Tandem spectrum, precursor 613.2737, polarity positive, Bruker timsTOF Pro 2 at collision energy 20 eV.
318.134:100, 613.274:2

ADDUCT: [2M+Na]+
NEUTRAL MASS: 295.1433
FORMULA: C16H17N5O
PRECURSOR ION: C32H34N10NaO2+
RDBE: 11
